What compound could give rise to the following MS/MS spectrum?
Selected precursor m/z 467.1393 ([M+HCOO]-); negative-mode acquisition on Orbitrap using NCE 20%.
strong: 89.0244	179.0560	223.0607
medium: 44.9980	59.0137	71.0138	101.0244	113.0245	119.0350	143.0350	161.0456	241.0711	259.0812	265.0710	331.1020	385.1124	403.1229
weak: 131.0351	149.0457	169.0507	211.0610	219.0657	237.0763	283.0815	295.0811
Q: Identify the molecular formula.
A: C17H26O12
Q: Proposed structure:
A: COC(=O)C1=COC(OC2OC(CO)C(O)C(O)C2O)C2C1(O)CC(O)C2(C)O
Q: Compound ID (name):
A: Lamiide
